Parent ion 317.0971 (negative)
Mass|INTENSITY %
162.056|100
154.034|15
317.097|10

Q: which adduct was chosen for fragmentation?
[M-H]-
Neutral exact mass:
318.1038
Candidate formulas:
C16H18N2O3S (+1.8 ppm), C14H15FN6S (-6.0 ppm), C13H22N2O3S2 (-8.8 ppm), C9H19FN2O9 (-9.7 ppm), C11H22ClF2N2O2P (-10.0 ppm); 65 CHNOPSFCl formulas within 10 ppm
What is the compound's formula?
C16H18N2O3S
Identify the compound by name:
N-[2-(3-hydroxyphenyl)ethyl]-2-(oxolan-2-yl)-1,3-thiazole-5-carboxamide
Best-matching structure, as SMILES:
O=C(NCCc1cccc(O)c1)c1cnc(C2CCCO2)s1
Instrument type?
Bruker timsTOF Pro 2
Energy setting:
20 eV
CCS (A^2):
170.9
